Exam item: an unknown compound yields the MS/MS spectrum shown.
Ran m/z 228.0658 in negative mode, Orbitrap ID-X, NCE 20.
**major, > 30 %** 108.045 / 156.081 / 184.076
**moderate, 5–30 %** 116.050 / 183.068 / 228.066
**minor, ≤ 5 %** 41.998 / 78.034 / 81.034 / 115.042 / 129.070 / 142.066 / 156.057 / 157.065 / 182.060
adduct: [M-H]-
formula: C13H11NO3
smiles: O=C(O)c1c(-c2ccccc2)noc1C1CC1
